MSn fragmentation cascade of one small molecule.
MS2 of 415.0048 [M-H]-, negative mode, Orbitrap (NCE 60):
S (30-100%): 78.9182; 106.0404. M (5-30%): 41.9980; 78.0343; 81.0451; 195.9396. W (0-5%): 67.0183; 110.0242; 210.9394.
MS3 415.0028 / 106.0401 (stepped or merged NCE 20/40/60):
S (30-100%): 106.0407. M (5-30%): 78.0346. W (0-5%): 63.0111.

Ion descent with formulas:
C17H12BrN4O4-, minus C12H8BrNO4 gives C5H4N3-
{"formula": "C17H13BrN4O4", "name": "4-bromo-2-[(E)-{2-[(3-methyl-1H-pyrazol-5-yl)carbonyl]hydrazinylidene}methyl]phenyl furan-2-carboxylate", "smiles": "Cc1cc(C(=O)NN=Cc2cc(Br)ccc2OC(=O)c2ccco2)n[nH]1"}
